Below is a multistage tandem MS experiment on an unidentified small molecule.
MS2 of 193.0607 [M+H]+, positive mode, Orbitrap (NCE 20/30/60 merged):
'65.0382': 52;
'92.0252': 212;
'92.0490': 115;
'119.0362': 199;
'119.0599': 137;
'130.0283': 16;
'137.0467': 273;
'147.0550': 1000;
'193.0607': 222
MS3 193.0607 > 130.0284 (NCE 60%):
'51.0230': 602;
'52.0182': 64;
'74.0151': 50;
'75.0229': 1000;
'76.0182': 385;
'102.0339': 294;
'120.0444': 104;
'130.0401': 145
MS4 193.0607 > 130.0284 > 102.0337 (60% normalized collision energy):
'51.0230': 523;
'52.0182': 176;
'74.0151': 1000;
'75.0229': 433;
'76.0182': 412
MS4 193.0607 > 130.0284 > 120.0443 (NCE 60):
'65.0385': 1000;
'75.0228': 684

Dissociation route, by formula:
C9H9N2O3+ -(CH5NO2)-> C8H4NO+ -(CO)-> C7H4N+
Elemental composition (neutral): C9H8N2O3
Resolved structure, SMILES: O=C(O)Cn1[nH]c2ccccc2c1=O
